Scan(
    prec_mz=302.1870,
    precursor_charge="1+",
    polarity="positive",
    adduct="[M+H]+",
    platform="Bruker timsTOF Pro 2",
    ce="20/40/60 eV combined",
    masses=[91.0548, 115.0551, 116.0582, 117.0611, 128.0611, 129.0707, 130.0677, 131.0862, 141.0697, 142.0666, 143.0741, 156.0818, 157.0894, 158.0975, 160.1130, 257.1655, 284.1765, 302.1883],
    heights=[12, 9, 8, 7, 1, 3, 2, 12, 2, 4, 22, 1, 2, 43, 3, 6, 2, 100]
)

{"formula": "C17H23N3O2", "diagnostic_ions": "91.0548 = benzyl/tropylium", "rdbe": "8", "smiles": "CC(C)(C#N)c1ccccc1CN1CCCC(O)(C(N)=O)C1", "name": "1-{[2-(1-cyano-1-methylethyl)phenyl]methyl}-3-hydroxypiperidine-3-carboxamide"}
